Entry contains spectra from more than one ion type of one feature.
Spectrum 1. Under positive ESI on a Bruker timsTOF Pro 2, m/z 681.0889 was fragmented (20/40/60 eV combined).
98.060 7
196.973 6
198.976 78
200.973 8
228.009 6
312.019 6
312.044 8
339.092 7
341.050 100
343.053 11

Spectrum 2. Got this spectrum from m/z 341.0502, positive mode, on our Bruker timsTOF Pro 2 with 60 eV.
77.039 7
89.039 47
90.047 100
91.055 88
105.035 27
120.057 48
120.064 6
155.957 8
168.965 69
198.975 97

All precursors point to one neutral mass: 340.0408 from 681.0889 as [2M+H]+; 340.0429 from 341.0502 as [M+H]+.
Molecular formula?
C14H17BrN2O3
Can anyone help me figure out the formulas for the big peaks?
from the [2M+H]+ precursor, 341.050 C14H18BrN2O3+, 198.976 C8H8BrO+, 98.060 C5H8NO+
Candidate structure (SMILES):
COc1cc(Br)cc(CNC(=O)C2CCC(=O)NC2)c1
